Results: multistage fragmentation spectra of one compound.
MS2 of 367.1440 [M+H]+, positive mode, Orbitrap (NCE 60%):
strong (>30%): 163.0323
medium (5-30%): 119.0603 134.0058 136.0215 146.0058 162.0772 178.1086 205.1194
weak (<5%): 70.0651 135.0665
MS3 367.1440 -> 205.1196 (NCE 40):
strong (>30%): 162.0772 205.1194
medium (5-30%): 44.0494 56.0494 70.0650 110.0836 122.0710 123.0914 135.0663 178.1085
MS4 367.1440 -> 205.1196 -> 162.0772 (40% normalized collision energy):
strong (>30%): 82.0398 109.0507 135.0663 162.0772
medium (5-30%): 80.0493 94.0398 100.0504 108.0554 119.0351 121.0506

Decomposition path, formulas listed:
C17H19N8S+ -(C8H6N2S)-> C9H13N6+ -(C2H5N)-> C7H8N5+
formula	C17H18N8S
smiles	c1csc(-c2[nH]ncc2CN2CCN(c3cnn4cnnc4c3)CC2)c1
name	1-{[3-(THIOPHEN-2-YL)-1H-PYRAZOL-4-YL]METHYL}-4-{[1,2,4]TRIAZOLO[4,3-B]PYRIDAZIN-7-YL}PIPERAZINE
